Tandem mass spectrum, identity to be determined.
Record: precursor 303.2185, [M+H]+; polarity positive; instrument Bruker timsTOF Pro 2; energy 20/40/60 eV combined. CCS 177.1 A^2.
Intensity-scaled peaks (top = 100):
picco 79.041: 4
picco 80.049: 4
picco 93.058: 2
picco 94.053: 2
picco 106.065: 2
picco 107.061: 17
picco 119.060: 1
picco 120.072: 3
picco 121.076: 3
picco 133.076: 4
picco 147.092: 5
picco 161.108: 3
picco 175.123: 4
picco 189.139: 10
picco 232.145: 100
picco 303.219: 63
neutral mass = 302.2107
precursor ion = C17H27N4O+
fragments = 232.145 C13H18N3O+; 189.139 C12H17N2+; 175.123 C11H15N2+; 147.092 C9H11N2+; 133.076 C8H9N2+; 107.061 C6H7N2+; 80.049 C5H6N+; 79.041 C5H5N+
formula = C17H26N4O
rdbe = 7
groups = aniline nitrogen, urea, pyridine, piperidine
smiles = C=CCN(C)C(=O)NCCC1CCN(c2ccncc2)CC1
name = 3-methyl-3-(prop-2-en-1-yl)-1-{2-[1-(pyridin-4-yl)piperidin-4-yl]ethyl}urea
